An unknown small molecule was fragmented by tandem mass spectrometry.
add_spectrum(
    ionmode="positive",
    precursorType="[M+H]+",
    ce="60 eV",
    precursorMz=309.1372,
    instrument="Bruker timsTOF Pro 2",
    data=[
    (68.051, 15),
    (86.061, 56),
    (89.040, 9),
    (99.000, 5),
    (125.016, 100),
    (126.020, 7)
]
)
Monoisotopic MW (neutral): 308.1292. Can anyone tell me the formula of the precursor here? C16H22ClN2O2+. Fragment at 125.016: C7H6Cl+. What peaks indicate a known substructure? 125.016 = chlorobenzyl. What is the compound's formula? C16H21ClN2O2. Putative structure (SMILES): C1(C(=O)N(Cc2ccccc2Cl)CC2CC2)CC(O)CN1.
